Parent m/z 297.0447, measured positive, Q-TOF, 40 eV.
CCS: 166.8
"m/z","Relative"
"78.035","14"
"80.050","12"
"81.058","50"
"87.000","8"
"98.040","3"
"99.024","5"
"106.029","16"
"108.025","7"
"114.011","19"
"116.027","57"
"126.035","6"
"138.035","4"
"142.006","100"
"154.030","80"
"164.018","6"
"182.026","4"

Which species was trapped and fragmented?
[M+H]+
Uncharged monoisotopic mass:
296.0364
Candidate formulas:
C10H11ClF2N2O4 (-0.4 ppm), C13H10ClFN2O3 (+3.5 ppm), C13H12O6S (+6.6 ppm), C8H13ClN4O4S (+9.5 ppm); 69 CHNOPSFCl formulas within 10 ppm
Top-ranked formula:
C13H10ClFN2O3
Fragment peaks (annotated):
154.030 C7H5FNO2+, 142.006 C6H5ClNO+, 116.027 C5H7ClN+
Substructure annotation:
carboxylic acid, amide, benzene ring, aryl fluoride, aryl chloride
Assigned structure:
c1(C(=O)Nc2cc(C(=O)O)ccc2F)cc(Cl)cn1C
